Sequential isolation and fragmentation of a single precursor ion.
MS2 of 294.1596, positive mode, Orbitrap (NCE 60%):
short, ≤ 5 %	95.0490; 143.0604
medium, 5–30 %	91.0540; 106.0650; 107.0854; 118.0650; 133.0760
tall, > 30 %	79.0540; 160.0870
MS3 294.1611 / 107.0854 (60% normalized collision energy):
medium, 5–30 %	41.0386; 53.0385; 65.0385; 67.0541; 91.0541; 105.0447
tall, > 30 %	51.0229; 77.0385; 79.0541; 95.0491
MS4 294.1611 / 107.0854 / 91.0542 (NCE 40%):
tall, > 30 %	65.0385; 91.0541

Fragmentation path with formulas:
C18H20N3O+, minus C10H9N3O gives C8H11+, minus CH4 gives C7H7+
{"adduct": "[M+H]+", "formula": "C18H19N3O", "name": "rac-(1R,2R,4R)-N-(4-phenyl-1H-pyrazol-5-yl)bicyclo[2.2.2]oct-5-ene-2-carboxamide", "smiles": "O=C(Nc1[nH]ncc1-c1ccccc1)C1CC2C=CC1CC2"}
